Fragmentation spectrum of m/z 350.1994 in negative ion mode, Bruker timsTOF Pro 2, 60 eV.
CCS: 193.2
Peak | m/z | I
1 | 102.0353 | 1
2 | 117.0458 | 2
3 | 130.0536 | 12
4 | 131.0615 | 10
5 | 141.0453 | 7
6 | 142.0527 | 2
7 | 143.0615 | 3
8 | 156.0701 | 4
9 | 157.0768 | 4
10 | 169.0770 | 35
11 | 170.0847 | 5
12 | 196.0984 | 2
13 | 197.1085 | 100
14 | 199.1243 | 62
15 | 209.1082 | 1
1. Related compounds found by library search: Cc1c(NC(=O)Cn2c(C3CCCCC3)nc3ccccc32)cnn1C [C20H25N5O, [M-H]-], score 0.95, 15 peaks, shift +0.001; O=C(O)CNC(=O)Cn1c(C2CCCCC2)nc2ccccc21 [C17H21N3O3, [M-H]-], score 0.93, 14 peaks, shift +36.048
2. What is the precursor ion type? [M-H]-
3. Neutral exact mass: 351.2059
4. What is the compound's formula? C20H25N5O
5. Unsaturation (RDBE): 11
6. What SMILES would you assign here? Cc1nn(C)cc1NC(=O)Cn1c(C2CCCCC2)nc2ccccc21
